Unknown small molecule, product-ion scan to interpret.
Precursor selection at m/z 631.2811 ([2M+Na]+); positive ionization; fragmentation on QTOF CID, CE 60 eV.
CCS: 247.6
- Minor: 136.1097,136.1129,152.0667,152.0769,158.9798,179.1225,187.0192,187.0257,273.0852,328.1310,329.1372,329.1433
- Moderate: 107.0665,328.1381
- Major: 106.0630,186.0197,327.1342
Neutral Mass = 304.1457
Fragments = 186.0197 C5H9NNaO3S+; 106.0630 C5H9NNa+
Formula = C13H24N2O4S
Rdbe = 3
Groups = carboxylic acid, sulfonamide
Smiles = CN(C1CCCCC1)S(=O)(=O)N(CC(=O)O)CC1CC1
